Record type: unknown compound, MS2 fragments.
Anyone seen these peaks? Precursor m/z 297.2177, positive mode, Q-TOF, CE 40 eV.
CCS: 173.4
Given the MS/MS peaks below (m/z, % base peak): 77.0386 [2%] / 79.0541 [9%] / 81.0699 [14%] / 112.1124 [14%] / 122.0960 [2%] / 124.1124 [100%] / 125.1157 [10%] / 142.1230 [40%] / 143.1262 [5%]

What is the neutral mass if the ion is [M+H]+? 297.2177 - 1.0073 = 296.2104 Da.
Entry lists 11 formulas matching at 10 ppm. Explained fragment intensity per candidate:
C9H28N8OS -0.9 ppm, 28%
C16H28N2O3 +1.5 ppm, 91%
C10H29N6O2P +4.9 ppm, 28%
C14H25FN6 -6.9 ppm, 71%
Assigned: C16H28N2O3; ppm error +1.5; rings + double bonds 4.
Main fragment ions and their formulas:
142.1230 C8H16NO+, loss of C8H13NO2
124.1124 C8H14N+, loss of C8H15NO3
112.1124 C7H14N+, loss of C9H15NO3
81.0699 C6H9+, loss of C10H20N2O3
79.0541 C6H7+, loss of C10H22N2O3
Give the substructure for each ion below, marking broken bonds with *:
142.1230 *CN(C)CC1(O)CCCC1
124.1124 *CN(C)CC1(*)CCCC1
112.1124 *N(C)CC1(*)CCCC1
81.0699 *CC1(*)CCCC1
The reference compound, CN(CC(=O)N1CCOCC1C1CC1)CC1(O)CCCC1, has the formula C16H28N2O3.
